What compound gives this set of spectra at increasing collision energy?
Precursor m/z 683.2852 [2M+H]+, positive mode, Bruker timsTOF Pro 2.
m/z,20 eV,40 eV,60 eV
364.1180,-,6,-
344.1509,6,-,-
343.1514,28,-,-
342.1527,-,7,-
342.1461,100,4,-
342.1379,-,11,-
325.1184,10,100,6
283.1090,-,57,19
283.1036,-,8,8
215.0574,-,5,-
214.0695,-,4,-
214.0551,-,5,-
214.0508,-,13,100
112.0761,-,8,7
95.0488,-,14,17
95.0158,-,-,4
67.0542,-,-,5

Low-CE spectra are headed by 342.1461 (C18H20N3O4+); high-CE spectra are headed by 214.0508 (C12H8NO3+).
FORMULA	C18H19N3O4
SMILES	NC(=O)CC(NC(=O)c1cccc(NC(=O)c2ccco2)c1)C1CC1
